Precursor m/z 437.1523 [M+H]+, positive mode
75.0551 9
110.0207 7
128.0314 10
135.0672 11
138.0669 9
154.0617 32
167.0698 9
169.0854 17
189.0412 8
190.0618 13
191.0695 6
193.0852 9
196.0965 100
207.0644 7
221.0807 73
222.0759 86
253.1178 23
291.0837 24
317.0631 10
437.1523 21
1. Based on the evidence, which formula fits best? C18H23F3N2O7
2. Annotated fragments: 291.0837 C13H14F3O4+; 222.0759 C11H12NO4+; 221.0807 C12H13O4+; 196.0965 C10H14NO3+; 154.0617 C8H10O3+
3. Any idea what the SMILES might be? CCOC(=O)C1C(c2cc(OC)c(OC)c(OC)c2)NC(=O)N(C)C1(O)C(F)(F)F
4. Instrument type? Orbitrap ID-X
5. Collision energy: stepped or merged NCE 20/30/60
